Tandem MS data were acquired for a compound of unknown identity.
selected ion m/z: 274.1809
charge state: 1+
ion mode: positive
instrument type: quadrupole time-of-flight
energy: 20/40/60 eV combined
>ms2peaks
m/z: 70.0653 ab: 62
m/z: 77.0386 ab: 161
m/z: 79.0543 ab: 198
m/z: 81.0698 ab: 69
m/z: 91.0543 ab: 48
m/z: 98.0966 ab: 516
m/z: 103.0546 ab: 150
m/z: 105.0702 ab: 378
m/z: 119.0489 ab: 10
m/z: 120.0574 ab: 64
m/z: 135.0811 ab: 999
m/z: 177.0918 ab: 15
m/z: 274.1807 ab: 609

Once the [M+H-CH3OH]+ adduct is accounted for, M = 274.1809 + 31.0189 = 305.1998 Da.
Exam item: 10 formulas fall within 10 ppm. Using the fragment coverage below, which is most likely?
C18H27NO3 +2.4 ppm, 100%
C13H28ClN5O +5.2 ppm, 69%
C12H28N5O2P +5.8 ppm, 94%
C11H24FN7O2 +7.5 ppm, 93%
The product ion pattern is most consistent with C18H27NO3 (mass error +2.4 ppm, RDBE 6).
Product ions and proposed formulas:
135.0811 C9H11O+, loss of C8H13NO
105.0702 C8H9+, loss of C9H15NO2
98.0966 C6H12N+, loss of C11H12O2
79.0543 C6H7+, loss of C11H17NO2
77.0386 C6H5+, loss of C11H19NO2; phenyl
Product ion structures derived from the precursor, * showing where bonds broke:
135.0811 *C(C)c1ccccc1OC
105.0702 *c1ccccc1C(*)C
98.0966 *NC(C)C1(*)CCC1
77.0386 *c1ccccc1*
Hence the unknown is COc1ccccc1C(C)CC(=O)NC(C)C1(OC)CCC1, corresponding to C18H27NO3.
